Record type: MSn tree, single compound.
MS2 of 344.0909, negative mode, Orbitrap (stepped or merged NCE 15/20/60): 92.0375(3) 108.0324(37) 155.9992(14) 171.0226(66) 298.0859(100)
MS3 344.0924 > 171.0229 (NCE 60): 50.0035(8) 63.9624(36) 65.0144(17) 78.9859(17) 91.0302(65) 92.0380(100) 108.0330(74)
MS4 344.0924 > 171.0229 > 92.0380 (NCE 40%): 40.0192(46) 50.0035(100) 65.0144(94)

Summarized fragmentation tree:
C13H18N3O6S- -(C7H11NO4)-> C6H7N2O2S- -(CH3O2S)-> C5H4N2-
- Selected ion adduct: [M+HCOO]-
- Formula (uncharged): C12H17N3O4S
- Predicted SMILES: CS(=O)(=O)c1ccc(NC(=O)NC2CCOCC2)cn1
